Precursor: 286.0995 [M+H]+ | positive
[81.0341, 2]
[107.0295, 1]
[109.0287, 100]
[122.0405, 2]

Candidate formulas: C10H15F4N3S (-0.2 ppm), C15H12FN3O2 (+3.0 ppm), C18H11N3O (+7.1 ppm), C10H21ClNO4P (+8.9 ppm); 29 CHNOPSFCl formulas within 10 ppm. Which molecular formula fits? C15H12FN3O2. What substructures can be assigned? amide; benzene ring; furan; pyrazole; aryl fluoride. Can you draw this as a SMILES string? Cc1occc1C(=O)Nc1cnn(-c2ccccc2F)c1. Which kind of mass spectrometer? Bruker timsTOF Pro 2. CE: 60 eV.
